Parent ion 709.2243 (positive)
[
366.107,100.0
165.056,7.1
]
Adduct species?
[2M+Na]+
How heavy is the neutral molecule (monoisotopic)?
343.1168
Formula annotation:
C17H17N3O5
Which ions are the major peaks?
366.107 C17H17N3NaO5+; 165.056 C9H9O3+
Functional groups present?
ester; methoxy; benzene ring; pyridine
Putative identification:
2-{3-oxo-2H,3H-[1,2,4]triazolo[4,3-a]pyridin-2-yl}ethyl 2,4-dimethoxybenzoate
Which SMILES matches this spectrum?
COc1ccc(C(=O)OCCn2nc3ccccn3c2=O)c(OC)c1
Instrument:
Bruker timsTOF Pro 2
Which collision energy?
40 eV
CCS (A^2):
255.7
